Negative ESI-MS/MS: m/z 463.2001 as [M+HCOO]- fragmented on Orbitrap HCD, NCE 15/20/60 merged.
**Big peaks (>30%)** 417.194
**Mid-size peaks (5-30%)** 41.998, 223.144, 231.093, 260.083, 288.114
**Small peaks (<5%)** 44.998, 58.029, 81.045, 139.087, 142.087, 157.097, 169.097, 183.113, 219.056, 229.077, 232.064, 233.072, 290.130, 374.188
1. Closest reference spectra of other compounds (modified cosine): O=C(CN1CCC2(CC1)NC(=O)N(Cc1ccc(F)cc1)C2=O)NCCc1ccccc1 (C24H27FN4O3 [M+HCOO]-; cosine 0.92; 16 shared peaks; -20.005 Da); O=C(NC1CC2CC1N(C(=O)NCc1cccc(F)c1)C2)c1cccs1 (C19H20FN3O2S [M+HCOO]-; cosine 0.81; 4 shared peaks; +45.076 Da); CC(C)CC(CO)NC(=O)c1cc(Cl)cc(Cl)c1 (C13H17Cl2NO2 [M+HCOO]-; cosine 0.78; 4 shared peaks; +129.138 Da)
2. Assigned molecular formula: C21H27FN4O4
3. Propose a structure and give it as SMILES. O=C(CN1CCC2(CC1)NC(=O)N(Cc1ccc(F)cc1)C2=O)NCC1CCCO1
